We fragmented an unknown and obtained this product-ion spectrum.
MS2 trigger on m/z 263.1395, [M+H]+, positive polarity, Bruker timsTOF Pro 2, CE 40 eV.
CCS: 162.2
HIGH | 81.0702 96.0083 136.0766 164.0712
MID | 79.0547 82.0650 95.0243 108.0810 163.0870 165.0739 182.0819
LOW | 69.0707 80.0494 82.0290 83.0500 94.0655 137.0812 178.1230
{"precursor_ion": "C14H19N2O3+", "fragments": "164.0712 C9H10NO2+; 136.0766 C8H10NO+; 96.0083 C4H2NO2+", "formula": "C14H18N2O3", "rdbe": "7", "smiles": "O=C(c1coc(C2CCCC2)n1)N1C2COCC1C2"}
